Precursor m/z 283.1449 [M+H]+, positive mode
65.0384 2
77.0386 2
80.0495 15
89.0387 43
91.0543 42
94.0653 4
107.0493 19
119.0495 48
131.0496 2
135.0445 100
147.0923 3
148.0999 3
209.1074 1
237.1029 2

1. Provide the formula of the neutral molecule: C17H18N2O2
2. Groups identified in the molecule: amide; alcohol; benzene ring; pyridine; pyrrolidine
3. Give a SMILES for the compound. O=C(c1cccc(CO)c1)N1CCCC1c1ccncc1
4. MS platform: Bruker timsTOF Pro 2
5. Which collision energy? 40 eV
6. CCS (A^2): 173.5
